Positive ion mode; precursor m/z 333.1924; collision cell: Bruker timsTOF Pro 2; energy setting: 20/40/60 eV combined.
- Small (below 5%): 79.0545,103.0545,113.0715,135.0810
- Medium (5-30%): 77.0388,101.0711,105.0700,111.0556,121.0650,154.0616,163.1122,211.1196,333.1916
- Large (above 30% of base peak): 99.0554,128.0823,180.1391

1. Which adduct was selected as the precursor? [M+H]+
2. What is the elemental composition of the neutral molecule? C17H24N4O3
3. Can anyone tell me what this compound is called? 1-[1-(2,6-dimethylphenoxy)propan-2-yl]-3-[2-(3-methyl-1,2,4-oxadiazol-5-yl)ethyl]urea
4. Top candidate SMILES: c1(CCNC(=O)NC(C)COc2c(C)cccc2C)nc(C)no1
